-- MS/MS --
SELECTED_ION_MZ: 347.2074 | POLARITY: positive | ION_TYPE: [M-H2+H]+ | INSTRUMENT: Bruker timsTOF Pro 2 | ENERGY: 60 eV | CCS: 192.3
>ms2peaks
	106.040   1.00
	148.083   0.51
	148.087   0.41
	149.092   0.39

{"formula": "C18H28N4O3", "precursor_ion": "C18H27N4O3+", "fragments": "148.087 C8H10N3+, 106.040 C5H4N3+", "smiles": "CC(C)(C)c1cn(C2CC(C(=O)O)CC2NC(=O)C2CCCC2)nn1"}
